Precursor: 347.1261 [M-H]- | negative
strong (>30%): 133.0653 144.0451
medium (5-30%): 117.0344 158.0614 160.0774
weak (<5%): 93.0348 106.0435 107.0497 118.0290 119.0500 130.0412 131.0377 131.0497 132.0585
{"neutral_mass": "348.1335", "candidate_formulas": "C18H16N6O2 (-0.3 ppm), C17H29ClOS2 (-4.2 ppm), C12H18F2N6O4 (-6.8 ppm); 82 CHNOPSFCl formulas within 10 ppm", "formula": "C18H16N6O2", "precursor_ion": "C18H15N6O2-", "fragments": "144.0451 C9H6NO-; 133.0653 C9H9O-; 117.0344 C8H5O-", "groups": "urea; benzene ring; furan; pyrazole; pyrimidine", "smiles": "CN(Cc1cc2ccccc2o1)C(=O)Nc1cnn(-c2ncccn2)c1", "instrument": "Bruker timsTOF Pro 2", "collision_energy": "60 eV", "ccs": "193.7"}
